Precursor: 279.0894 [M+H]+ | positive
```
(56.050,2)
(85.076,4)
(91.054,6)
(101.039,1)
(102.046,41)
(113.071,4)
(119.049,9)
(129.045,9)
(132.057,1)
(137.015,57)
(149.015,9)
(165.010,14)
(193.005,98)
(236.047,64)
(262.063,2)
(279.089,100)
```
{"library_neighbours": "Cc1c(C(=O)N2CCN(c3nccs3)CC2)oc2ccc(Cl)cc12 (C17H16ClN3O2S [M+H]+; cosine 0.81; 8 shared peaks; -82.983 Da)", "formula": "C14H15ClN2O2", "precursor_ion": "C14H16ClN2O2+", "fragments": "236.047 C12H11ClNO2+; 193.005 C10H6ClO2+; 137.015 C8H6Cl+", "groups": "amide; secondary amine; benzene ring; piperazine; furan; aryl chloride", "smiles": "O=C(c1oc2c(Cl)cccc2c1C)N1CCNCC1", "instrument": "Orbitrap ID-X", "collision_energy": "merged NCE 15/20/30/60"}
